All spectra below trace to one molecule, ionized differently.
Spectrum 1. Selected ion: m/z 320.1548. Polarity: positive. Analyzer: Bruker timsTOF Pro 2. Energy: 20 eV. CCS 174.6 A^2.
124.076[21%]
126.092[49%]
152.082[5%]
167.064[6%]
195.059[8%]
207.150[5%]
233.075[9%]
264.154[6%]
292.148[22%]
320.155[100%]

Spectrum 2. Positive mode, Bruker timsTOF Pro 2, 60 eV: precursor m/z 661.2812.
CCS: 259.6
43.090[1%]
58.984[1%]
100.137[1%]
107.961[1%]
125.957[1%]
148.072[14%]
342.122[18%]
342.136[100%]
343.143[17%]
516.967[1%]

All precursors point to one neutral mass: 319.1475 from 320.1548 as [M+H]+; 319.1460 from 661.2812 as [2M+Na]+.
{"formula": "C15H21N5OS", "fragments": "from the [M+H]+ precursor, 195.059 C9H11N2OS+; 167.064 C8H11N2S+; 152.082 C7H10N3O+", "smiles": "Cc1c(C(=O)N2CCC(c3nccs3)CC2)nnn1C(C)C"}
